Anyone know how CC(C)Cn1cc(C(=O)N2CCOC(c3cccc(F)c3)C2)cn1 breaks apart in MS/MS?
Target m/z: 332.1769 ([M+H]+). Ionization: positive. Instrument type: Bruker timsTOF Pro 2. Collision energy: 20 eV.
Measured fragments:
95.0244 : 54 <C4H3N2O+>
151.0871 : 1000 <C8H11N2O+>
195.1132 : 30 <C10H15N2O2+>
245.1452 : 124
332.1771 : 567 <C18H23FN3O2+>
Collision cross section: 182.8
